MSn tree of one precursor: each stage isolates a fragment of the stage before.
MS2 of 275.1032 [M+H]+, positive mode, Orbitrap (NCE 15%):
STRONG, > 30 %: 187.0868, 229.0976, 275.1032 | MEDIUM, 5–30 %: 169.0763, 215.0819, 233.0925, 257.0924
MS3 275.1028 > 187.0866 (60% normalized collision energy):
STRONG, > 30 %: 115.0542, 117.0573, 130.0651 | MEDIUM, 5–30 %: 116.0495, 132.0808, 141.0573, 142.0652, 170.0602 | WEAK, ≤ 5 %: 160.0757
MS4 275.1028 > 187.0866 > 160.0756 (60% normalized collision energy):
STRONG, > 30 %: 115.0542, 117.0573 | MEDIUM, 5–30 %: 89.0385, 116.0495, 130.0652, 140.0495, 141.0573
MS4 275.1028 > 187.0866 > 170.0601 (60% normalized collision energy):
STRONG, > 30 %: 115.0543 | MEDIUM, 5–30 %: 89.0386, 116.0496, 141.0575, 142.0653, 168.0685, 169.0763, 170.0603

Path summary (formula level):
C14H15N2O4+ -(C3H4O3)-> C11H11N2O+ -(CHN)-> C10H10NO+
C14H15N2O4+ -(C3H4O3)-> C11H11N2O+ -(H3N)-> C11H8NO+
FORMULA: C14H14N2O4
CLASS: Amino acids, peptides, and analogues
SMILES: CC(=O)NC(Cc1c[nH]c2ccccc(=O)c12)C(=O)O
